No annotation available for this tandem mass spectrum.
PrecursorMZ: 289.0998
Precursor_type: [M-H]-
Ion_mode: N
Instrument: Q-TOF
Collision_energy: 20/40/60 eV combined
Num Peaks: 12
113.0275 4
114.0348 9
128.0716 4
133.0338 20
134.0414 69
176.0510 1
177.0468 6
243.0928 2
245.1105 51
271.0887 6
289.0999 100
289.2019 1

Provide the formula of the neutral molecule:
C15H15FN2O3
SMILES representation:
O=C(O)C1CCN(C(=O)c2cc3cc(F)ccc3[nH]2)CC1
